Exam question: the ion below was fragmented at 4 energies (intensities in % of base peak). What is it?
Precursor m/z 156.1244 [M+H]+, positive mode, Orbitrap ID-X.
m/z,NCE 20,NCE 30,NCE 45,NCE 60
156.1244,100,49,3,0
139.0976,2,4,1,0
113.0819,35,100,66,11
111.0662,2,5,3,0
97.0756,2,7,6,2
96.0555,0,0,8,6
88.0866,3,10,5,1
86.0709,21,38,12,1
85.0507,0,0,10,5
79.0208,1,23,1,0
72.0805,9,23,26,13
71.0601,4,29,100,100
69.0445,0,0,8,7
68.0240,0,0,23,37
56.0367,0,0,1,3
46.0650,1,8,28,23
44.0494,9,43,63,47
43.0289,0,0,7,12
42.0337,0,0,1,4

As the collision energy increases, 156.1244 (C6H14N5+) gives way to 71.0601 (C3H7N2+) as the dominant ion.
fragments	113.0819 C4H9N4+, 86.0709 C3H8N3+, 85.0507 C2H5N4+, 71.0601 C3H7N2+, 68.0240 C2H2N3+, 46.0650 C2H8N+, 44.0494 C2H6N+, 43.0289 CH3N2+
formula	C6H13N5
smiles	CC1N=C(N)NC(N(C)C)=N1
